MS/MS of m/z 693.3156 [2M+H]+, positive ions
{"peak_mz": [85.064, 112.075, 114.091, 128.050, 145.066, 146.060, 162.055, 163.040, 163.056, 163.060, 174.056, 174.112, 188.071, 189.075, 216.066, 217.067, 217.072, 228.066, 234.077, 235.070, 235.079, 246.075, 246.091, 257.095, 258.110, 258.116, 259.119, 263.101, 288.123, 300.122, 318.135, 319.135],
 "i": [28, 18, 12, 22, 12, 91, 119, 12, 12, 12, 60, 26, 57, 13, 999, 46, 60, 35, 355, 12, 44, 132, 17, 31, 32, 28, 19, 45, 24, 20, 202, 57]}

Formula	C18H22N2O5
Smiles	O=C(O)CCN(C(=O)C1CNC(=O)c2ccccc21)C1CCOCC1
Instrument	Bruker timsTOF Pro 2
Collision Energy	60 eV
Ccs	250.8
